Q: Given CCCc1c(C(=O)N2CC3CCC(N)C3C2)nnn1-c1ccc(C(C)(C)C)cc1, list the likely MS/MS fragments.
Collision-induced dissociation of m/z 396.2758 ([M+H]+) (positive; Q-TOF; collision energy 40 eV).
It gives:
81.070 11
108.081 21
110.097 38
127.123 20
153.103 20
158.097 6
160.113 8
178.123 9
186.092 100
188.107 14
195.150 11
202.160 20
214.159 12
219.150 10
242.155 59
244.168 10
261.196 10
297.220 6
Collision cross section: 211.8
